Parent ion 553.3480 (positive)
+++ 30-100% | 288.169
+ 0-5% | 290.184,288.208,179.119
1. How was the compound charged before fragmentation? [2M+Na]+
2. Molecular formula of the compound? C14H23N3O2
3. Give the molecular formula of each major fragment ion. 288.169 C14H23N3NaO2+
4. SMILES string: C(C(C)C)n1[nH]c(CC(=O)NC2CCCC2)cc1=O
5. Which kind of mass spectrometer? Bruker timsTOF Pro 2
6. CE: 40 eV
7. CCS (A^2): 239.3
